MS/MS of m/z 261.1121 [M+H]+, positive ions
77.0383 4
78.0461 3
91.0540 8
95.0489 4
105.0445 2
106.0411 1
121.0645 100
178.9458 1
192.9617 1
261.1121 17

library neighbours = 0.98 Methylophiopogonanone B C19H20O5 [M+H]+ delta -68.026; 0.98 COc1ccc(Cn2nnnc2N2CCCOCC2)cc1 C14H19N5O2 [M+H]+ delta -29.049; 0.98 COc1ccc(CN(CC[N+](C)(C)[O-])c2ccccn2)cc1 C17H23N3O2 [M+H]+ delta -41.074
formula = C15H16O4
fragments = 121.0645 C8H9O+, 95.0489 C6H7O+, 91.0540 C7H7+, 77.0383 C6H5+
class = Phenylpropanoids and polyketides / Kavalactones
name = 7,8-Dihydroyangonin
smiles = COc1ccc(CCc2cc(OC)cc(=O)o2)cc1
instrument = Orbitrap ID-X
collision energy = stepped or merged NCE 20/30/60
